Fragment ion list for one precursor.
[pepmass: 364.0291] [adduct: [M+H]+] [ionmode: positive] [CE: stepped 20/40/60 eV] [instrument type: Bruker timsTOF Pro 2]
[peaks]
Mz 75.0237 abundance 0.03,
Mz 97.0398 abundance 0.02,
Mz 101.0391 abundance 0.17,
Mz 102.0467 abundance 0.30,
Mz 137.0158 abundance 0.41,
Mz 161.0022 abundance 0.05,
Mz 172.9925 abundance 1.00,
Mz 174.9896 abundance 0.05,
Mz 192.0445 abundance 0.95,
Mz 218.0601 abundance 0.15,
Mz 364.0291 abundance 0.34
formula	C13H15Cl2N3O3S
smiles	Cc1onc(N)c1S(=O)(=O)N(C)C(C)c1ccc(Cl)cc1Cl
